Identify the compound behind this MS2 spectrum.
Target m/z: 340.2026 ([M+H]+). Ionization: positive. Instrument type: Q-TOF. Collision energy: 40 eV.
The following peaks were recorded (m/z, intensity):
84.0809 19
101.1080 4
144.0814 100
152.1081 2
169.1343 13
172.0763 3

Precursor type [M+H]+; M(neutral) = 340.2026 - 1.0073 = 339.1953 Da.
Tolerance 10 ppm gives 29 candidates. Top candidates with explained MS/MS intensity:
C17H26FN3O3 -1.5 ppm, 98%
C20H25N3O2 +1.9 ppm, 100%
C13H22FN9O +6.5 ppm, 100%
Coverage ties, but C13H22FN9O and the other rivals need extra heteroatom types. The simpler C20H25N3O2 is right (+1.9 ppm; RDBE 10).
Product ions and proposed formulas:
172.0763 C11H10NO+, loss of C9H16N2O
169.1343 C9H17N2O+, loss of C11H9NO
144.0814 C10H10N+, loss of C10H16N2O2
101.1080 C5H13N2+, loss of C15H13NO2
84.0809 C5H10N+, loss of C15H16N2O2; tetrahydropyridinium (piperidine type)
Fragment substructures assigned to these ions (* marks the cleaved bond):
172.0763 *C(=O)Cc1c[nH]c2c(C)cccc12
169.1343 *N1CCC(NC(=O)C2CC2)CC1
144.0814 *Cc1c[nH]c2c(C)cccc12
101.1080 *NC1CCN(*)CC1
Annotation: Cc1cccc2c(CC(=O)N3CCC(NC(=O)C4CC4)CC3)c[nH]c12, C20H25N3O2
